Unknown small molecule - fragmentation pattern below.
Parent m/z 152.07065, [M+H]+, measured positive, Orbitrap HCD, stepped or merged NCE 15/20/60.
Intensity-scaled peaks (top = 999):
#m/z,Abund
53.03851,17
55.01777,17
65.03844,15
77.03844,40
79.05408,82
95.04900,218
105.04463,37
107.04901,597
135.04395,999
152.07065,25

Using [M+H]+, the arithmetic 152.07065 - 1.0073 gives 151.0634 Da for M.
Only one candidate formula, C8H9NO2, falls inside +/-5 ppm (+0.3 ppm; RDBE 5).
Major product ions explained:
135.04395 C8H7O2+, loss of ammonia (H3N)
107.04901 C7H7O+, loss of CH3NO
95.04900 C6H7O+, loss of C2H3NO
79.05408 C6H7+, loss of C2H3NO2
77.03844 C6H5+, loss of C2H5NO2; phenyl
Fragmentation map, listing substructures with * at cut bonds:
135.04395 *Cc1ccc(C(=O)O)cc1
107.04901 *C(=O)c1ccc(*)cc1
79.05408 *c1ccc(*)cc1
77.03844 *c1ccc(*)cc1
What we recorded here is 4-(Aminomethyl)benzoic acid, with formula C8H9NO2 and SMILES c1cc(C(=O)O)ccc1CN.
Class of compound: Benzoic acids and derivatives
